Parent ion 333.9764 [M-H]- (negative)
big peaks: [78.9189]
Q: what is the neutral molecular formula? C11H14BrNO4S
What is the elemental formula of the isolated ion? C11H13BrNO4S-
Fragment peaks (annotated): 78.9189 Br-
Key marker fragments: 78.9189 = bromide
What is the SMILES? Cc1cc(Br)cc(S(=O)(=O)N(C)C(C)C(=O)O)c1
Molecule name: 2-(N-methyl-3-bromo-5-methylbenzenesulfonamido)propanoic acid
MS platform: Bruker timsTOF Pro 2
Energy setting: 60 eV
Collision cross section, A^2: 164.1
